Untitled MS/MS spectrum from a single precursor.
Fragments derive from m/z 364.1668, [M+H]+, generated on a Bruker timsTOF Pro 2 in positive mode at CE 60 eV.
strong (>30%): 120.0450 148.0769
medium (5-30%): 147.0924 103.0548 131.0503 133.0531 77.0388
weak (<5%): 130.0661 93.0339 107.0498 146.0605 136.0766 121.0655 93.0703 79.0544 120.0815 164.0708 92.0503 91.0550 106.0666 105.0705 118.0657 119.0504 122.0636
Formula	C21H21N3O3
Smiles	CCc1ccc(-c2noc(CCN3C(=O)C(C)Oc4ccccc43)n2)cc1
